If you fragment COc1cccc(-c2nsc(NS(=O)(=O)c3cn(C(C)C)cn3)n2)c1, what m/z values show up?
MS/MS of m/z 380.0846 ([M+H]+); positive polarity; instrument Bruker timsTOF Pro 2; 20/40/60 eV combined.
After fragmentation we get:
big peaks, > 30 %: [380.0859 [C15H18N5O3S2+]	173.0386]
mid-size peaks, 5–30 %: [130.9916 [C3H3N2O2S+]	208.0546 [C9H10N3OS+]	165.0249	270.0009 [C9H8N3O3S2+]	166.0325	133.0529	338.0380 [C12H12N5O3S2+]	207.0467	111.0923 [C6H11N2+]]
CCS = 195.0
